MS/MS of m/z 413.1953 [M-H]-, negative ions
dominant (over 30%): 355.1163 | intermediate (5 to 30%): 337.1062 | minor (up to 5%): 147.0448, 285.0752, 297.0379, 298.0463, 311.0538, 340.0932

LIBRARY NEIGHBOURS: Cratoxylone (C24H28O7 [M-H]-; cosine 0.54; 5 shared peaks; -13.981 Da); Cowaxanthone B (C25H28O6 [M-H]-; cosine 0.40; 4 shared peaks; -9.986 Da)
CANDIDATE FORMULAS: C17H27FN6O5 (-0.3 ppm), C18H34ClF2N2O2P (+2.7 ppm), C24H30O6 (-4.0 ppm), C25H28F2O3 (+4.6 ppm); 54 CHNOPSFCl formulas within 5 ppm
FORMULA: C24H30O6
PRECURSOR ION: C24H29O6-
FRAGMENTS: 355.1163 C20H19O6-; 337.1062 C20H17O5-
CLASS: Organoheterocyclic compounds > Benzopyrans > 1-benzopyrans
NP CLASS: Polyketides; Phloroglucinols; Dimeric phloroglucinols
SMILES: CC(C)C(=O)c1c(O)cc(O)c2c1OC1=C(C(=O)C(C)(C)C(=O)C1(C)C)C2C(C)C
NAME: Myrtucommulone B
INSTRUMENT: Orbitrap ID-X
COLLISION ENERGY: NCE 60%
